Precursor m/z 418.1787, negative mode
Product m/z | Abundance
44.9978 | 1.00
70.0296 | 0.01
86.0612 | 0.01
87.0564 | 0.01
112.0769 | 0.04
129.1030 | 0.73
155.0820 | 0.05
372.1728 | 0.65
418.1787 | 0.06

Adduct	[M+HCOO]-
Formula	C20H24FN3O3
Smiles	CCCNC(=O)C(C)NC(=O)NCc1cccc(Oc2ccccc2F)c1
Instrument	Orbitrap ID-X
Collision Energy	stepped or merged NCE 15/20/60
